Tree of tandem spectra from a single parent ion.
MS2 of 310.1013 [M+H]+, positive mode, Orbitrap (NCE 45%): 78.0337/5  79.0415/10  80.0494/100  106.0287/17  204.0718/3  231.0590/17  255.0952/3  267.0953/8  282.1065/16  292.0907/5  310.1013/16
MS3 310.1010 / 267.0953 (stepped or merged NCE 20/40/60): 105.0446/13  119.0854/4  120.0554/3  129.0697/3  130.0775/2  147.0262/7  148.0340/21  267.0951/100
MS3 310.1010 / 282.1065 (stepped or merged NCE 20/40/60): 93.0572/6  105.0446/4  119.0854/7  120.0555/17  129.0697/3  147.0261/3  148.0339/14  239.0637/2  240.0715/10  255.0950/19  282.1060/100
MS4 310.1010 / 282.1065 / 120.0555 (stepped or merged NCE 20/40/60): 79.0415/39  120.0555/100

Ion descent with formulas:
C17H16N3OS+, minus CHNO gives C16H15N2S+
C17H16N3OS+, minus CO gives C16H16N3S+
Question: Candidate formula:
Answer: C17H15N3OS
Question: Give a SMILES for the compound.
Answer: c1cc(C)c(C)cc1-c1csc(NC(=O)c2ccncc2)n1
